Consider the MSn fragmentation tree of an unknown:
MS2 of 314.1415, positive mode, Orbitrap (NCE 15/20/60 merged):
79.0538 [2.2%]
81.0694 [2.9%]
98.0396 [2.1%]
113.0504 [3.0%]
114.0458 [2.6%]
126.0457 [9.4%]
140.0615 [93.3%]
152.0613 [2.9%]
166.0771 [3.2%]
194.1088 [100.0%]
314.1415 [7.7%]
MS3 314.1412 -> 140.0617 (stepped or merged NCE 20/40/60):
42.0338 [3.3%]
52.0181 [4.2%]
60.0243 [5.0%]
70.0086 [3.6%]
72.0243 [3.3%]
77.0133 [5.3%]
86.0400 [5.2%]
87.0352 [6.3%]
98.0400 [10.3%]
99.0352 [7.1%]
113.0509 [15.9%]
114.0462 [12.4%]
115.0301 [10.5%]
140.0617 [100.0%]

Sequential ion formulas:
C16H17FN5O+ -(C10H10N2O)-> C6H7FN3+
Q: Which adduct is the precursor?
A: [M+H]+
Q: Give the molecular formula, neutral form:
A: C16H16FN5O
Q: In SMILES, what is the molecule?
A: C1CCN(c2ncc(F)cn2)CC1COc1cc(C#N)ccn1
